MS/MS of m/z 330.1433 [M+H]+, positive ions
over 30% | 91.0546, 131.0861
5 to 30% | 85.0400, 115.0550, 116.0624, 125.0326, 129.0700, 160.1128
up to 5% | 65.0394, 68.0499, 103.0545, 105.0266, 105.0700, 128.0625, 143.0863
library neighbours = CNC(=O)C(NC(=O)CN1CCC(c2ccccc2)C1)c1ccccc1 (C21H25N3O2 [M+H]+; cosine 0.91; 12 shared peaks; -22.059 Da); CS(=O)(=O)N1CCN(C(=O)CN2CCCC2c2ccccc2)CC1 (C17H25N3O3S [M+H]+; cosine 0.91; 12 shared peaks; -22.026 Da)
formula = C15H18F3N3O2
fragments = 129.0700 C10H9+; 91.0546 C7H7+; 85.0400 C3H5N2O+
diagnostic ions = 91.0546 = benzyl/tropylium
name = 1-[2-(3-phenylpyrrolidin-1-yl)acetyl]-3-(2,2,2-trifluoroethyl)urea
smiles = O=C(CN1CCC(c2ccccc2)C1)NC(=O)NCC(F)(F)F
instrument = Bruker timsTOF Pro 2
collision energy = 60 eV
ccs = 179.5
